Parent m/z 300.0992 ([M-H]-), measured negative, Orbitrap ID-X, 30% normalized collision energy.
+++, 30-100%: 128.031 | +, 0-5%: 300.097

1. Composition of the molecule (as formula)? C13H17F2N3OS
2. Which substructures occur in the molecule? tertiary amine; aniline nitrogen; benzene ring; morpholine; aryl fluoride
3. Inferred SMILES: Fc1cc(F)cc(NC(=S)NCCN2CCOCC2)c1
